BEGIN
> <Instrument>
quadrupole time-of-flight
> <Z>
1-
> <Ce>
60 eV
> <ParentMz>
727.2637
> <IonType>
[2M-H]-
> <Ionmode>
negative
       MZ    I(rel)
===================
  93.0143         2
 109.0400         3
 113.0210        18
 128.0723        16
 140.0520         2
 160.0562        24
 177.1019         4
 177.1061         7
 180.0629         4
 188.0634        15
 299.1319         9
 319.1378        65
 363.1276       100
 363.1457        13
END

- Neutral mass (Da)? 364.1347
- Which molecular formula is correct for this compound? C17H18F2N4O3
- Interpreted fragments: 363.1276 C17H17F2N4O3-; 319.1378 C16H17F2N4O-; 113.0210 C6H3F2-
- Which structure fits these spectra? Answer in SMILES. Cc1c(C(=O)N2CCCC(C(=O)O)C2)nnn1Cc1ccc(F)cc1F
- Any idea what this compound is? 1-{1-[(2,4-difluorophenyl)methyl]-5-methyl-1H-1,2,3-triazole-4-carbonyl}piperidine-3-carboxylic acid
